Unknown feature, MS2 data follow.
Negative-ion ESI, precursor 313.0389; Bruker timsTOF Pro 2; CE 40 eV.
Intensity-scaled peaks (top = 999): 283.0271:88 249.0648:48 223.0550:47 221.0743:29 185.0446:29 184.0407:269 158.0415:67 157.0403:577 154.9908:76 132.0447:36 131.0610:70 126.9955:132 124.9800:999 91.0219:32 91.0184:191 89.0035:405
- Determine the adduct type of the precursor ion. [M-H]-
- Mass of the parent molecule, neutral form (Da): 314.0458
- Formula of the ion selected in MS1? C16H10ClN2O3-
- What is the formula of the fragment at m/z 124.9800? C6H2ClO-
- Candidate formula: C16H11ClN2O3
- Number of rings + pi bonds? 12
- Does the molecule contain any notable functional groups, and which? amide; nitrile; benzene ring; aryl chloride
- Exam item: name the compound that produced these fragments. 7-chloro-N-(2-cyano-3-methylphenyl)-1,3-dioxaindane-5-carboxamide
- Structural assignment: Cc1cccc(NC(=O)c2cc(Cl)c3c(c2)OCO3)c1C#N
